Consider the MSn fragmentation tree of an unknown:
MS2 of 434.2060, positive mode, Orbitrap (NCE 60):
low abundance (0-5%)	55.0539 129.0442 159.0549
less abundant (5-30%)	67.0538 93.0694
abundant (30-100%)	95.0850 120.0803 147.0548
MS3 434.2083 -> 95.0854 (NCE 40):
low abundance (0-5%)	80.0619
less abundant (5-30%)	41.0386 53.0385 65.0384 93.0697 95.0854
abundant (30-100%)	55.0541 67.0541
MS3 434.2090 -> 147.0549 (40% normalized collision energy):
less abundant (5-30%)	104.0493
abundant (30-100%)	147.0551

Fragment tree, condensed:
C25H28N3O4+ -(C18H17N3O4)-> C7H11+
C25H28N3O4+ -(C17H21NO3)-> C8H7N2O+
adduct	[M+H]+
formula	C25H27N3O4
smiles	O=C(NC(Cc1ccccc1)C(=O)O)C1CCC(Cn2cnc3ccccc3c2=O)CC1
